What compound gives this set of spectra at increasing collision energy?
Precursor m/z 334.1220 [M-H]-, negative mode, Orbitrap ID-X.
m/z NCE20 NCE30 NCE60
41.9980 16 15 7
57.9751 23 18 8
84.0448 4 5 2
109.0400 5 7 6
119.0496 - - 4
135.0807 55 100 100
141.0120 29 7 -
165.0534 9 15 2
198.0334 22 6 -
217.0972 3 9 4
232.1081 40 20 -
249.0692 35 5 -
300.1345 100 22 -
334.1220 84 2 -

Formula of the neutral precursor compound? C16H21N3O3S. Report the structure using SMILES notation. CC(C)c1ccc(OCC(=O)NNC(=S)NC(=O)C2CC2)cc1.
